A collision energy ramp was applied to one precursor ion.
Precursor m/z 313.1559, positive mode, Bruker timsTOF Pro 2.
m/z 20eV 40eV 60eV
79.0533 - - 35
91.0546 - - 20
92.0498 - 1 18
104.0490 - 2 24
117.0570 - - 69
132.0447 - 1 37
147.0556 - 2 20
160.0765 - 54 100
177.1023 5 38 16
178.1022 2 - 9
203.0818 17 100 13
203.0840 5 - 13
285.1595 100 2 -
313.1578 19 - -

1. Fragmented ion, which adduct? [M+H-H2O]+
2. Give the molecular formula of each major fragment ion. 203.0818 C11H11N2O2+, 177.1023 C10H13N2O+, 160.0765 C10H10NO+, 147.0556 C8H7N2O+, 132.0447 C8H6NO+, 117.0570 C8H7N+, 104.0490 C7H6N+, 92.0498 C6H6N+
3. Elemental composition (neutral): C18H22N2O4
4. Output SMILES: c1c(NC(=O)CC2(C(=O)O)CCCC2)cccc1N1CCCC1=O
